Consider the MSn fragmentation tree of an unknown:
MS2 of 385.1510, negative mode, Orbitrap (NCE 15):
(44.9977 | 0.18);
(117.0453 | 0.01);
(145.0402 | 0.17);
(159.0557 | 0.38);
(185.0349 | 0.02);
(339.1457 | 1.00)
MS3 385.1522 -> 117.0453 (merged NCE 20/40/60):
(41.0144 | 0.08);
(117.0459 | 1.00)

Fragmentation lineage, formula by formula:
C19H21N4O5- -(C12H16N2O5)-> C7H5N2-
Adduct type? [M+HCOO]-
Identify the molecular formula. C18H20N4O3
Deduced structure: O=C(NC1CC1)C1CCCN1C(=O)Cn1c(=O)cnc2ccccc21
